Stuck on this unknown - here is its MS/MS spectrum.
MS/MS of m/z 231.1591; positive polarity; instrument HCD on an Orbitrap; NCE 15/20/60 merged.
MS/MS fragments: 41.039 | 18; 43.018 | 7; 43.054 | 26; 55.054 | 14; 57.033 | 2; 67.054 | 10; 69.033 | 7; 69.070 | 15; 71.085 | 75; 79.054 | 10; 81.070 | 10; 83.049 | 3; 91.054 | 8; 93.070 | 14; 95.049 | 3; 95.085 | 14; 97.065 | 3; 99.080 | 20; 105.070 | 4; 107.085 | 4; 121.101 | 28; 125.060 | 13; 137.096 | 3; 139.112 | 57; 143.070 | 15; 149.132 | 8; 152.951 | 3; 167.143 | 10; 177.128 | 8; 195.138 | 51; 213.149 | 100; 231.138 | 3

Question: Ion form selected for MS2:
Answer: [M+H]+
Question: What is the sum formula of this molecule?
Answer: C12H22O4
Question: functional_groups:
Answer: carboxylic acid; alcohol
Question: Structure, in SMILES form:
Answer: CCC(O)C(C)C1CCC(C(C)C(=O)O)O1
